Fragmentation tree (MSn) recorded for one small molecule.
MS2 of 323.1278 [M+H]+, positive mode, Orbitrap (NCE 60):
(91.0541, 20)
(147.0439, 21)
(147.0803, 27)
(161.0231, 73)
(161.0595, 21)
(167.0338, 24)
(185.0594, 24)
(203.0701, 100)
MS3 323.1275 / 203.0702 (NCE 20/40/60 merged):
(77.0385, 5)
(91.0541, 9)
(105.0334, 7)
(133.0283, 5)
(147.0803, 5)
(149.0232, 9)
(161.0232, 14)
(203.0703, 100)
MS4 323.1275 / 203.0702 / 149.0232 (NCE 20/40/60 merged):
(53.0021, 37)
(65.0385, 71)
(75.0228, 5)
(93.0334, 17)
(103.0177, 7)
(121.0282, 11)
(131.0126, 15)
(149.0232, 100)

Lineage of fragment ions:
C20H19O4+, minus C8H8O gives C12H11O3+, minus C4H6 gives C8H5O3+
{"formula": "C20H18O4", "smiles": "CC1(C)C=Cc2c(ccc(C(=O)C=Cc3ccc(O)cc3)c2O)O1", "name": "Isobavachromene"}
